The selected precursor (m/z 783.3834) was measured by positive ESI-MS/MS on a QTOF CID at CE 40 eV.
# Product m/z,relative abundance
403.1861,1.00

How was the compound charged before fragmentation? [2M+Na]+
Anyone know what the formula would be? C20H24N6O2
Annotate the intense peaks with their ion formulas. 403.1861 C20H24N6NaO2+
